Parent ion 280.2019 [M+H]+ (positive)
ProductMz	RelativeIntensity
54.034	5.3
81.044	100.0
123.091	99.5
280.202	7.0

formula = C15H25N3O2
precursor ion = C15H26N3O2+
smiles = CC(C)n1cc(CN2CCCC(CCC(=O)O)C2)cn1
instrument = Orbitrap ID-X
collision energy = merged NCE 20/30/60
